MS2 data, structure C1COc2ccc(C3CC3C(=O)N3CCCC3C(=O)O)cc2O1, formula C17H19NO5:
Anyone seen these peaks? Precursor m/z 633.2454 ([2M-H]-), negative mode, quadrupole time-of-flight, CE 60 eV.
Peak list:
dominant, over 30%	201.0556, 244.0973, 316.1187
intermediate, 5 to 30%	146.0373, 173.0247, 175.0403, 200.1088, 202.0878, 216.1041, 272.1282
minor, up to 5%	114.0567, 175.0773, 203.0717, 226.0878, 242.1182, 244.1356
